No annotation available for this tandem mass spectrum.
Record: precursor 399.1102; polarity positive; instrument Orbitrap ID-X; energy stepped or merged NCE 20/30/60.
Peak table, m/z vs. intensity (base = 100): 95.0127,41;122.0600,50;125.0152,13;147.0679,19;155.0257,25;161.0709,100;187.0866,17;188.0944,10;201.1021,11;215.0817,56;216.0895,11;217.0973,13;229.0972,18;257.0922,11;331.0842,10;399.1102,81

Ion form [M+H]+; neutral M computed as 399.1102 - 1.0073 = 398.1029.
Elemental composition C21H19ClN2O4 (-1.0 ppm, RDBE 13), picked from 94 formulas within 5 ppm.
Formulas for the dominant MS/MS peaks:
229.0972 C13H13N2O2+, loss of C8H7ClO2
215.0817 C12H11N2O2+, loss of C9H9ClO2
187.0866 C11H11N2O+, loss of C10H9ClO3
161.0709 C9H9N2O+, loss of C12H11ClO3
155.0257 C8H8ClO+, loss of C13H12N2O3
125.0152 C7H6Cl+, loss of C14H14N2O4; chlorobenzyl
95.0127 C5H3O2+, loss of C16H17ClN2O2
Substructure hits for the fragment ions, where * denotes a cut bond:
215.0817 *Nc1cc(NC(=O)c2ccco2)ccc1C
161.0709 *CC(=O)Nc1cc(N*)ccc1C
155.0257 *COc1ccc(Cl)cc1C
125.0152 *c1ccc(Cl)cc1C
Record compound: N-(3-{[(4-chloro-2-methylphenoxy)acetyl]amino}-4-methylphenyl)-2-furamide [C21H19ClN2O4] Cc1ccc(NC(=O)c2ccco2)cc1NC(=O)COc1ccc(Cl)cc1C
